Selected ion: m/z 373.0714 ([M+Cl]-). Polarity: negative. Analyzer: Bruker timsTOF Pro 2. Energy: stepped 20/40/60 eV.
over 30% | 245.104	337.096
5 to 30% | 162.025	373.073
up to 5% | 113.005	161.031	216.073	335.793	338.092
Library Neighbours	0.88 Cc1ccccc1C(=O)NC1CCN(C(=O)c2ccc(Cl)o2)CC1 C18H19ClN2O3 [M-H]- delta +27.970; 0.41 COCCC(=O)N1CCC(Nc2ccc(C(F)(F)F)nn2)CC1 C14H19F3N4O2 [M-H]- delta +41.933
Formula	C12H17F3N4O2S
Neutral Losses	ClH (hydrogen chloride) to 337.096
Smiles	c1(NC2CCN(S(=O)(=O)CC)CC2)ccc(C(F)(F)F)nn1
Name	N-[1-(ethanesulfonyl)piperidin-4-yl]-6-(trifluoromethyl)pyridazin-3-amine
